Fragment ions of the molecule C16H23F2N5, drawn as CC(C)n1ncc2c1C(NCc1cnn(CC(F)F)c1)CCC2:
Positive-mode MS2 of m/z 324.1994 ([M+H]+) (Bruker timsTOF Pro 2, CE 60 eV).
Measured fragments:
less abundant [5 to 30%]: 77.040,81.045 [C4H5N2+],93.045 [C5H5N2+],94.053,105.045 [C6H5N2+]. abundant [over 30%]: 94.066 [C6H8N+],121.077 [C7H9N2+],145.058 [C6H7F2N2+].
